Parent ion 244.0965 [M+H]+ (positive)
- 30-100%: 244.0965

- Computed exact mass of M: 243.0895
- Top-ranked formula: C14H13NO3
- Which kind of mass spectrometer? Orbitrap ID-X
- Which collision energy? NCE 20
